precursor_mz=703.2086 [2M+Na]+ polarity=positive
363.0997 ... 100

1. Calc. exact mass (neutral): 340.1093
2. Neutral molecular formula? C15H20N2O5S
3. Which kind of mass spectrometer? Bruker timsTOF Pro 2
4. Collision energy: 20 eV
5. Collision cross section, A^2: 246.0
